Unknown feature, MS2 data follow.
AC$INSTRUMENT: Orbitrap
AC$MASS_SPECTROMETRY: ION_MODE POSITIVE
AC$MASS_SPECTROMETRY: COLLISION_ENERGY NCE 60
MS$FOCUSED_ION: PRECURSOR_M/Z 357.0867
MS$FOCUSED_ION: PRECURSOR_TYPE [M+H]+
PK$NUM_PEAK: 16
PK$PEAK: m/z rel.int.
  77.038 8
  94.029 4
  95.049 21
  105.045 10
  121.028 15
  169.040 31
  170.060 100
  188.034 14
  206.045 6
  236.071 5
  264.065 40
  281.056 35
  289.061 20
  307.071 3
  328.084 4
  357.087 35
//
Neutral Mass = 356.0797
Precursor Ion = C21H13N2O4+
Fragments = 328.084 C20H12N2O3+, 289.061 C17H9N2O3+, 281.056 C15H9N2O4+, 169.040 C10H5N2O+, 77.038 C6H5+
Diagnostic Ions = 77.038 = phenyl
Formula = C21H12N2O4
Rdbe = 17
Groups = benzene ring; furan; pyrimidine
Smiles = c12ccccc1c(=O)c1c(=O)n(-c3ccccc3)c(-c3ccco3)nc1o2
